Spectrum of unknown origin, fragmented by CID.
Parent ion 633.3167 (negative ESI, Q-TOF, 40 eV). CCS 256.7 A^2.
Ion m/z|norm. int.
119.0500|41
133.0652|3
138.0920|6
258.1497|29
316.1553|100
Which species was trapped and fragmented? [2M-H]-
What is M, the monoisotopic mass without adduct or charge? 317.1627
Composition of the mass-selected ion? C36H45N2O8-
Fragment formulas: 316.1553 C18H22NO4-; 258.1497 C16H20NO2-; 119.0500 C8H7O-
What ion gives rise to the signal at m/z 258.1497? C16H20NO2-
What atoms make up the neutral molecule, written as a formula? C18H23NO4
RDB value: 8
Substructures: carboxylic acid; amide; benzene ring
Assigned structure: C1=CCCC(C(=O)NC(C)c2ccc(OCC(=O)O)cc2)CC1
